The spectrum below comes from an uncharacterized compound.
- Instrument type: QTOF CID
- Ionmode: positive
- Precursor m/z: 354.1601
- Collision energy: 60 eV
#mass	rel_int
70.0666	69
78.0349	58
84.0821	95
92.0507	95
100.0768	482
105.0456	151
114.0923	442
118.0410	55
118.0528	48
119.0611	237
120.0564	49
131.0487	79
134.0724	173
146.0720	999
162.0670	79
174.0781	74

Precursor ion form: [M+H]+
Proposed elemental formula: C15H23N5O3S
Write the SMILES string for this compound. Cc1nn(C)c2ncc(S(=O)(=O)N(C)CCN3CCOCC3)cc12
